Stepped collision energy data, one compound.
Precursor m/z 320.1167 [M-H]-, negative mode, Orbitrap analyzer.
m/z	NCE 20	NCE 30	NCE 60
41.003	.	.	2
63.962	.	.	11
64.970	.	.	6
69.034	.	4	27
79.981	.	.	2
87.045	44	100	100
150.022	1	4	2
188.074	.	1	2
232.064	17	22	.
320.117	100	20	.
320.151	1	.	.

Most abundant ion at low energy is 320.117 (C13H22NO6S-); at high energy it is 87.045 (C4H7O2-).
Q: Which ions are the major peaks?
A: 232.064 C9H14NO4S-; 87.045 C4H7O2-; 69.034 C4H5O-; 63.962 O2S-
Q: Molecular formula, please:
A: C13H23NO6S
Q: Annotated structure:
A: C(=O)(O)C(C)(C)C1(O)CCN(S(=O)(=O)C2CCOC2)CC1
